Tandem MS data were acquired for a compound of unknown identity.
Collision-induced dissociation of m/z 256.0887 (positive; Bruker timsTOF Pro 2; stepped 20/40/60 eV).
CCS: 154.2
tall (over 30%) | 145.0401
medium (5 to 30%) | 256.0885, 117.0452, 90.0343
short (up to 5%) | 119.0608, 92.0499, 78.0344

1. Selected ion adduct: [M+H]+
2. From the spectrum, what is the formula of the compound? C14H10FN3O
3. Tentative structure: c1ccn2ncc(C(=O)Nc3ccccc3F)c2c1
